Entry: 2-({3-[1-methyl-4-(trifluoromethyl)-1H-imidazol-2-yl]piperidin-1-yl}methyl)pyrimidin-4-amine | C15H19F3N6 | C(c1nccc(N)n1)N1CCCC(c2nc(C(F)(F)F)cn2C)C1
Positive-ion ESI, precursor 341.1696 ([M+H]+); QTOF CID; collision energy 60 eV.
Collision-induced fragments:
96.0818 <15> "C6H10N+"
110.0723 <25> "C5H8N3+"
151.0990 <22> "C7H11N4+"
157.0587 <70> "C7H7F2N2+"
163.0503 <34> "C6H6F3N2+"
177.0652 <100> "C7H8F3N2+"
201.0646 <16> "C9H8F3N2+"
203.0801 <20> "C9H10F3N2+"
